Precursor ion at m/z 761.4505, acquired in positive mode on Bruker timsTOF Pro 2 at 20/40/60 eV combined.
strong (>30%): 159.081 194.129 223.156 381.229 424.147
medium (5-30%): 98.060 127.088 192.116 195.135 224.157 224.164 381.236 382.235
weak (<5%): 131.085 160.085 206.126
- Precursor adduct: [2M+H]+
- Determine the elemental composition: C22H28N4O2
- Structure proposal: c1cccc2oc(CC)c(CNCC3CC(=O)N(C)C3c3cnn(C)c3C)c12
